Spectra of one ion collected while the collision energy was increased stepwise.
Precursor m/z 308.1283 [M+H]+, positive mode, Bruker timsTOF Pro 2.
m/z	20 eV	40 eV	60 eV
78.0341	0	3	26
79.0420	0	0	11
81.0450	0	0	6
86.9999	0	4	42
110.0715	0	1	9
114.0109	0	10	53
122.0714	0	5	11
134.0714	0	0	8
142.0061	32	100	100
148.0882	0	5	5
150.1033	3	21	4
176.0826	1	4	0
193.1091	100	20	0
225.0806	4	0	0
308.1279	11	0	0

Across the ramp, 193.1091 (C9H13N4O+) is the base peak at the low end and 142.0061 (C6H5ClNO+) at the high end.
FRAGMENTS	193.1091 C9H13N4O+, 150.1033 C8H12N3+, 142.0061 C6H5ClNO+, 122.0714 C6H8N3+, 114.0109 C5H5ClN+, 79.0420 C5H5N+, 78.0341 C5H4N+
FORMULA	C14H18ClN5O
SMILES	Cc1nc(C2CCCCN2C(=O)c2cc(Cl)cn2C)n[nH]1
